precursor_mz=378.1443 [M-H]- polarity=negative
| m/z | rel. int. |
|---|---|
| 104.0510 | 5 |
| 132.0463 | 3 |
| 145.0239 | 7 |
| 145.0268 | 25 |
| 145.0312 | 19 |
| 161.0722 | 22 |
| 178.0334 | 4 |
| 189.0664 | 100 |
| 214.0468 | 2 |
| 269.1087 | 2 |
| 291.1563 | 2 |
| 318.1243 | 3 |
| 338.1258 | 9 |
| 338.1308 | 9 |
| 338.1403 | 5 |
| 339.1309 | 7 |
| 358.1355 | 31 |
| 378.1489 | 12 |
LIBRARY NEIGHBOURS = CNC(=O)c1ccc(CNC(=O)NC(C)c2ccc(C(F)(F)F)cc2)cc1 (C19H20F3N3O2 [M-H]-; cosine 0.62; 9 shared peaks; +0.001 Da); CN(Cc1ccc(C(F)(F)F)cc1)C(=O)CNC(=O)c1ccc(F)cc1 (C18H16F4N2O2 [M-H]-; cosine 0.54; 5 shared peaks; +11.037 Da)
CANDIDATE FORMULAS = C14H26N3O7P (+2.0 ppm), C19H20F3N3O2 (+2.1 ppm), C17H25F3NO3P (-2.2 ppm), C14H21N9O2S (-6.1 ppm), C15H29Cl2F2NO3 (+6.1 ppm); 96 CHNOPSFCl formulas within 10 ppm
FORMULA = C19H20F3N3O2
FRAGMENTS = 338.1308 C19H17FN3O2-; 161.0722 C9H9N2O-; 145.0312 C9H5O2-; 145.0268 C7H4F3-; 104.0510 C7H6N-
SMILES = c1(C(C)NC(=O)NCc2cccc(C(=O)NC)c2)ccc(C(F)(F)F)cc1
NAME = N-methyl-3-[({[(1R)-1-[4-(trifluoromethyl)phenyl]ethyl]carbamoyl}amino)methyl]benzamide
INSTRUMENT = Bruker timsTOF Pro 2
COLLISION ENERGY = stepped 20/40/60 eV
CCS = 185.8
